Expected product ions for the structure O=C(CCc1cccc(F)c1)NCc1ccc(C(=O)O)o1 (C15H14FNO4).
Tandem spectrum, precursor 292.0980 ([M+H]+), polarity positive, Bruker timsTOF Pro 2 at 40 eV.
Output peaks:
data <- data.frame(mz = c(69.0336, 78.0341, 79.0181, 81.0340, 96.0443, 97.0286, 103.0544, 109.0455, 123.0612, 125.0239, 151.0557, 177.0360),
  abundance = c(8, 5, 43, 3, 10, 38, 13, 7, 30, 100, 7, 5),
  ion = c("C4H5O+", "C5H4N+", "C5H3O+", "C5H5O+", "C5H6NO+", "C5H5O2+", "C8H7+", "C7H6F+", "C8H8F+", "C6H5O3+", "C9H8FO+", NA))
